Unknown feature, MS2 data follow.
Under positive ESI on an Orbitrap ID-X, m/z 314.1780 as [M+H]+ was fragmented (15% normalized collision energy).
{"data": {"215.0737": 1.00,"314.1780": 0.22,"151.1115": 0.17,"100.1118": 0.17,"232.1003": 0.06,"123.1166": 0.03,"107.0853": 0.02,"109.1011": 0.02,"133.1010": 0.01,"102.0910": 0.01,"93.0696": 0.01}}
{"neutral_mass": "313.1712", "precursor_ion": "C16H28NO3S+", "fragments": "215.0737 C10H15O3S+, 151.1115 C10H15O+, 100.1118 C6H14N+", "formula": "C16H27NO3S", "rdbe": "4", "groups": "ketone; sulfonamide", "smiles": "O=C1CC2CCC1(CS(=O)(=O)NC1CCCCC1)C2(C)C", "name": "N-cyclohexyl(7,7-dimethyl-2-oxobicyclo[2.2.1]hept-1-yl)methanesulfonamide"}
